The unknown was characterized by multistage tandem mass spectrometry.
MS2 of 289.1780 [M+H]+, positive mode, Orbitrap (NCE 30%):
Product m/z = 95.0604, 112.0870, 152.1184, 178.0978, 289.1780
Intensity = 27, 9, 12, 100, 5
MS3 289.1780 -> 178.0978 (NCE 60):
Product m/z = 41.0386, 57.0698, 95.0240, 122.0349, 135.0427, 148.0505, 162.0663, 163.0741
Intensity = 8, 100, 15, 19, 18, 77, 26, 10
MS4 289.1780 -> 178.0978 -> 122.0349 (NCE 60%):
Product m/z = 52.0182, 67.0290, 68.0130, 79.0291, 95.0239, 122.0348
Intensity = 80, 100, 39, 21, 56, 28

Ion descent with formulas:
C14H21N6O+ -(C5H9N3)-> C9H12N3O+ -(C4H8)-> C5H4N3O+
Q: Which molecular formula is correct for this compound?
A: C14H20N6O
Q: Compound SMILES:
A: CC(C)(C)c1ncc(NC(=O)NCc2cnn(C)c2)cn1
